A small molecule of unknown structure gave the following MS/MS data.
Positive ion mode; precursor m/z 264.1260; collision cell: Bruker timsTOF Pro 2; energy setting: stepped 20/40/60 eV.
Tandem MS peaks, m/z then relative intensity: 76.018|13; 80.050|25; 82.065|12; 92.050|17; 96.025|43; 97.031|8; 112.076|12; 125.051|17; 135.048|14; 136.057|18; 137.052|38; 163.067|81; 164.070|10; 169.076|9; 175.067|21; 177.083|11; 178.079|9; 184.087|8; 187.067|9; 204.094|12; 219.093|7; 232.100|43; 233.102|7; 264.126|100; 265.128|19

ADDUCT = [M+H]+
FORMULA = C12H14FN5O
SMILES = COC1CN(c2ncccc2F)CC1c1c[nH]nn1
